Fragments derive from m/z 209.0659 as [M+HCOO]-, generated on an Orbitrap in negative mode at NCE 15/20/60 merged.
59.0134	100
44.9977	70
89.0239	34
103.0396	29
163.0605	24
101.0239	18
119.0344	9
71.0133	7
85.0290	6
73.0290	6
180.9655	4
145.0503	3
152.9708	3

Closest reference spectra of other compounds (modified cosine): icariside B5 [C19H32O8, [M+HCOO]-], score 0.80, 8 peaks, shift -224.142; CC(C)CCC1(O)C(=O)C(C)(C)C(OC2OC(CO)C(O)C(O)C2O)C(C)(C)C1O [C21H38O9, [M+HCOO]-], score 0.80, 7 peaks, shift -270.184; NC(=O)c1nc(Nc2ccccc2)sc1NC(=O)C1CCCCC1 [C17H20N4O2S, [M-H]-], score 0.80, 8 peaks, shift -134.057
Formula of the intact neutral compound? C6H12O5
Q: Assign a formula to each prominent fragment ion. 163.0605 C6H11O5-, 103.0396 C4H7O3-, 89.0239 C3H5O3-, 59.0134 C2H3O2-, 44.9977 CHO2-
So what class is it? Organic oxygen compounds > Organooxygen compounds > Carbohydrates and carbohydrate conjugates
Predicted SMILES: CC1OC(O)C(O)C(O)C1O
Name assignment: alpha-L-Rhamnose
Which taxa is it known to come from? Dipsacus azureus
